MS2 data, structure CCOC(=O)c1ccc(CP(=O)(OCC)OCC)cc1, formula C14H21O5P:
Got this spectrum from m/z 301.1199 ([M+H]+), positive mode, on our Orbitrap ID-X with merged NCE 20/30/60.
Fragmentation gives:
m/z I(rel) assignment
199.0158 100
217.0264 68
245.0577 59 C10H14O5P+
135.0444 58 C8H7O2+
91.0543 37 C7H7+
273.0891 32 C12H18O5P+
107.0494 23 C7H7O+
181.0057 20
227.0472 14 C10H12O4P+
301.1202 12 C14H22O5P+
173.0365 12
119.0857 7 C9H11+
